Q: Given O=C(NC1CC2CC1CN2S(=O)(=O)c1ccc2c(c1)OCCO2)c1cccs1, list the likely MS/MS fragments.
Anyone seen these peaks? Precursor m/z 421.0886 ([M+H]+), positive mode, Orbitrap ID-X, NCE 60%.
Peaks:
107.0127	4	C6H3O2+
110.9899	100	C5H3OS+
128.0165	3	C5H6NOS+
151.0390	6
153.0546	7
163.0503	25
199.0061	15	C8H7O4S+
